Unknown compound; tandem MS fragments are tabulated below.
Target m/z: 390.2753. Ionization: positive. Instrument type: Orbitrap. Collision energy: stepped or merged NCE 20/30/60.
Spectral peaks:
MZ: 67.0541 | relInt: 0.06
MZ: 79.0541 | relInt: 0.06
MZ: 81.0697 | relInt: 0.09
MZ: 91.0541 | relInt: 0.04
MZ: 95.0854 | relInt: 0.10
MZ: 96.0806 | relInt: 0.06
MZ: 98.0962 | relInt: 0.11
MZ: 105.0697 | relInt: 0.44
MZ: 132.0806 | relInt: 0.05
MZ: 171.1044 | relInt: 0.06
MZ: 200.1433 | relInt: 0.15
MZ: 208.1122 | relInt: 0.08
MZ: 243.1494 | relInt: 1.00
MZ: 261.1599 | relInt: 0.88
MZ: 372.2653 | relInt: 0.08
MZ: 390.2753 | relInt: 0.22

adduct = [M+H]+
formula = C22H35N3O3
smiles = CC1CC(CNC(=O)NCC2CCN(CC(O)c3ccccc3)CC2)CCO1
